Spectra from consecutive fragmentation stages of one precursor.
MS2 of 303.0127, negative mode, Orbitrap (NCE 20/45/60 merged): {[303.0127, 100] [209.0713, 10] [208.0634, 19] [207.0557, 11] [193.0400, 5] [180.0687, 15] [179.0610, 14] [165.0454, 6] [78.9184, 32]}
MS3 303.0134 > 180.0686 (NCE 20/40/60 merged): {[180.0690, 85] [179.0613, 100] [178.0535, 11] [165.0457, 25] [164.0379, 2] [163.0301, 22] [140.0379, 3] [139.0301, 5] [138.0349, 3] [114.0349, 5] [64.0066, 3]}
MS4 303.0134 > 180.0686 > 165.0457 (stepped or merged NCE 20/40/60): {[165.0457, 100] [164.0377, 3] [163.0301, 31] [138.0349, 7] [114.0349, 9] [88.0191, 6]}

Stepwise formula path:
C14H12BrN2O- -(C2H4BrO)-> C12H8N2- -(CH3)-> C11H5N2-
Q: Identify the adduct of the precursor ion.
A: [M-H]-
Q: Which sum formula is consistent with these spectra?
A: C14H13BrN2O
Q: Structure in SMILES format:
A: CC(C)(C)c1cc(C=C(C#N)C#N)cc(Br)c1O
